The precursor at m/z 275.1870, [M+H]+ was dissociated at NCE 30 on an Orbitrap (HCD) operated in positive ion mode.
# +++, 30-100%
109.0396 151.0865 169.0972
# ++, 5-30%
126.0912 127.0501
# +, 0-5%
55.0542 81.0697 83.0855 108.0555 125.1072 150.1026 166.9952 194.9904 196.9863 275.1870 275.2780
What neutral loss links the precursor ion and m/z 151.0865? C7H12N2. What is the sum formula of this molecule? C15H22N4O. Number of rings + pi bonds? 7. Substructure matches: pyrazole. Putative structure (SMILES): Cc1cc(-c2nc(C3CCCCC3)no2)nn1C(C)C.
